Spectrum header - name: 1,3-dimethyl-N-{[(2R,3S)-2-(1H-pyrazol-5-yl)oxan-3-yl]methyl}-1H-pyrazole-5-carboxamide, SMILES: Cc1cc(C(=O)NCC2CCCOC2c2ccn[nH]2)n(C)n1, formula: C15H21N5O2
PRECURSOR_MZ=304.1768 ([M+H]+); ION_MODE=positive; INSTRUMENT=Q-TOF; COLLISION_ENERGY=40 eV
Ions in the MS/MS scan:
Major, over 30%: 81.045 [C4H5N2+], 123.056 [C6H7N2O+], 135.092 [C8H11N2+], 152.082 [C7H10N3O+]
Moderate, 5 to 30%: 94.065 [C6H8N+], 107.061 [C6H7N2+], 108.082, 109.077 [C6H9N2+], 119.062 [C7H7N2+], 121.077 [C7H9N2+], 147.092 [C9H11N2+], 153.102 [C8H13N2O+]
Minor, up to 5%: 69.046 [C3H5N2+], 93.058 [C6H7N+], 95.060 [C5H7N2+], 97.076 [C5H9N2+], 123.091 [C7H11N2+], 132.068 [C8H8N2+], 165.104 [C9H13N2O+]
CCS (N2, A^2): 175.6
